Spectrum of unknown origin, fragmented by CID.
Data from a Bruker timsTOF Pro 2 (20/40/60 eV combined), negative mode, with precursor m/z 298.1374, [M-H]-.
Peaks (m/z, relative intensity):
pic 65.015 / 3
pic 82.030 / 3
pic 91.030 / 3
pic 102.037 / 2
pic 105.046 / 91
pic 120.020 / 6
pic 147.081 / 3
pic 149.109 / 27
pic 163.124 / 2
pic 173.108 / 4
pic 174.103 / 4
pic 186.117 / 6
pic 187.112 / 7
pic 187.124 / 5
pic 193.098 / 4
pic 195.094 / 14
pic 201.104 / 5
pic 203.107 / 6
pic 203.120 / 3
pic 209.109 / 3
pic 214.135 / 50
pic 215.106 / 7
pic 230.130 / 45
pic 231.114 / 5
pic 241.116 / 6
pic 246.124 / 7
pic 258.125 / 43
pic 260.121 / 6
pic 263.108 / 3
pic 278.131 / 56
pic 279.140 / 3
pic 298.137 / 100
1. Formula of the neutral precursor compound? C14H19F2N3O2
2. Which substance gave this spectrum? 1-(3-cyclohexyl-1H-pyrazole-5-carbonyl)-3-(difluoromethyl)azetidin-3-ol
3. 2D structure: O=C(c1cc(C2CCCCC2)n[nH]1)N1CC(O)(C(F)F)C1
